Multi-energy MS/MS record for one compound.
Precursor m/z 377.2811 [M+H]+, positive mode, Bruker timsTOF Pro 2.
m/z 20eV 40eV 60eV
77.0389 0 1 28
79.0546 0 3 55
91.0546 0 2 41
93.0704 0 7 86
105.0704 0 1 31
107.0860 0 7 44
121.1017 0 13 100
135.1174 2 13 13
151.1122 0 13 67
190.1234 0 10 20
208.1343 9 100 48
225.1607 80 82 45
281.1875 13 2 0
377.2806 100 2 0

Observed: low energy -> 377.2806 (C22H37N2O3+) base peak; high energy -> 121.1017 (C9H13+) base peak.
Assigned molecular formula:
C22H36N2O3
Output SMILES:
O=C(NC1CCOC2(CCCCC2)C1)N1CC2(CCOCC2)C2CCCC21
